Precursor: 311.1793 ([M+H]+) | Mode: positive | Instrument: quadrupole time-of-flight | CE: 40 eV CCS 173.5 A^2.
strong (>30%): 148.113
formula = C16H26N2O2S
fragments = 148.113 C10H14N+
smiles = CCCCS(=O)(=O)N1CCN(c2cccc(C)c2C)CC1
